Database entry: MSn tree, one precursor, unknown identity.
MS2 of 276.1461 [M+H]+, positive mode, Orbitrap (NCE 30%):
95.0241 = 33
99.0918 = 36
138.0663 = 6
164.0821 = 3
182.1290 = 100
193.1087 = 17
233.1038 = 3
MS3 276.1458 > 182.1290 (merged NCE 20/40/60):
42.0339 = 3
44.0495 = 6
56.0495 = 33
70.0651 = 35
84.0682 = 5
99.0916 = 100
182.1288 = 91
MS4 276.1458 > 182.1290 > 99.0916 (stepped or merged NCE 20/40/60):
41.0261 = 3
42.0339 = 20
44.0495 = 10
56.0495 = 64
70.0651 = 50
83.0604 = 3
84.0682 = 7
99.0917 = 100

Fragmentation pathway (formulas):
C13H18N5O2+ -(C4H2N2O)-> C9H16N3O+ -(C4H5NO)-> C5H11N2+
1. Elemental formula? C13H17N5O2
2. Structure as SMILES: [nH]1cc(C(=O)N2CCN(Cc3cc(C)on3)CC2)cn1
